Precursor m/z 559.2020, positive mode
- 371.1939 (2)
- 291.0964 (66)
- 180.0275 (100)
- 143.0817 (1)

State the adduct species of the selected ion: [2M+Na]+. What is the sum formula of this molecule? C12H16N2O5. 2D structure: COCc1cc(C(=O)N2CCCCC2C(=O)O)no1. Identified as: (2R)-1-[5-(methoxymethyl)-1,2-oxazole-3-carbonyl]piperidine-2-carboxylic acid. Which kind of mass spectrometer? Bruker timsTOF Pro 2. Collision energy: 40 eV. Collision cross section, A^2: 275.9.
